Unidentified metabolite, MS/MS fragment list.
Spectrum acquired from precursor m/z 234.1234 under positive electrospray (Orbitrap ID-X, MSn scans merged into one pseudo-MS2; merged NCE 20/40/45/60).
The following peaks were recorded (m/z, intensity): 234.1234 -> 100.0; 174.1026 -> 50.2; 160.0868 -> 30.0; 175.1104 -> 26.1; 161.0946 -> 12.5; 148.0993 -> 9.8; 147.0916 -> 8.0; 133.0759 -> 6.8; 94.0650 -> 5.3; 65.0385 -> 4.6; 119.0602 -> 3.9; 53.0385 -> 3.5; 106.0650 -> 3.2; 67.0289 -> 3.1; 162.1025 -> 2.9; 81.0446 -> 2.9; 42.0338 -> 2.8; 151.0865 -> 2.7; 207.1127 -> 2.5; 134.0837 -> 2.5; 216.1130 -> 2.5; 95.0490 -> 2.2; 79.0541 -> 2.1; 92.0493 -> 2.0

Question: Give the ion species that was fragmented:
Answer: [M+H]+
Question: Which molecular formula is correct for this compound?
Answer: C12H15N3O2
Question: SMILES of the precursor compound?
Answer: Cc1cc2nc(C)c(CCC(=O)O)c(C)n2n1
